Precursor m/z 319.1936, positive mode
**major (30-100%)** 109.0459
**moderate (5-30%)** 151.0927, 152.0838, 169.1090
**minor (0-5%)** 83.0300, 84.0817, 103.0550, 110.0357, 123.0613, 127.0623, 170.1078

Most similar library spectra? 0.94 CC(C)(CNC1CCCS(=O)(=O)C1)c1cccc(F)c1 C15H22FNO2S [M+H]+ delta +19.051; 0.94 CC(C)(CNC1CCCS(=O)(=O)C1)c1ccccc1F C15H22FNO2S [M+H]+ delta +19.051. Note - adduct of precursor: [M+H]+. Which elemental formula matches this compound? C17H23FN4O. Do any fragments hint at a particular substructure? 109.0459 = fluorobenzyl. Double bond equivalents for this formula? 8. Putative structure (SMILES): N(C(=O)c1nnn(C(C)C)c1C)C(c1ccccc1F)C(C)C. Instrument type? Bruker timsTOF Pro 2. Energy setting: stepped 20/40/60 eV. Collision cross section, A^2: 176.9.
